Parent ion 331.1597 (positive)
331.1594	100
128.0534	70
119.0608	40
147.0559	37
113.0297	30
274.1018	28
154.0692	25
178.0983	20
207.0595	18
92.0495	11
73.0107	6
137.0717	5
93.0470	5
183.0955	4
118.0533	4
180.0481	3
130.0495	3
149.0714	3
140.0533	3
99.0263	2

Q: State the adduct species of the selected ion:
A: [M+H]+
Q: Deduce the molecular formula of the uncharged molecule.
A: C17H22N4OS
Q: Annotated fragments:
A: 147.0559 C8H7N2O+, 128.0534 C6H10NS+, 119.0608 C7H7N2+
Q: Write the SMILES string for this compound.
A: CCc1nc(C)c(C(C)N(C)C(=O)c2cnc(C3CC3)nc2)s1
Q: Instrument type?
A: Bruker timsTOF Pro 2
Q: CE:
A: stepped 20/40/60 eV
Q: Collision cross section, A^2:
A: 188.0
